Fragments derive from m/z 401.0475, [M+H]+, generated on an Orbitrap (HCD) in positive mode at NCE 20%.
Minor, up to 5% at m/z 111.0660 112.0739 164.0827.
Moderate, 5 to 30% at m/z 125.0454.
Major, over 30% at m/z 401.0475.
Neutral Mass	400.0396
Formula	C14H17IN4O2
Fragments	125.0454 C4H5N4O+
Class	Ethers
Groups	methoxy, benzene ring, pyrimidine
Smiles	COc1cc(C(C)C)c(Oc2cnc(N)nc2N)cc1I
